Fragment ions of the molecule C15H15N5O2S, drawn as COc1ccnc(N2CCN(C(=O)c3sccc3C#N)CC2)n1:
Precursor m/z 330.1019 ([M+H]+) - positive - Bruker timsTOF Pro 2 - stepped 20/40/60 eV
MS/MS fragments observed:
* 64.0182 -> 24 <C4H2N+>
* 83.0606 -> 21 <C4H7N2+>
* 107.9913 -> 42 <C5H2NS+>
* 109.0405 -> 56 <C5H5N2O+>
* 135.0023 -> 50 <C6H3N2S+>
* 135.9861 -> 1000 <C6H2NOS+>
* 152.0830 -> 140 <C7H10N3O+>
* 178.0984 -> 37 <C9H12N3O+>
* 179.0288 -> 76 <C8H7N2OS+>
* 330.1023 -> 810 <C15H16N5O2S+>
CCS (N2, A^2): 169.9
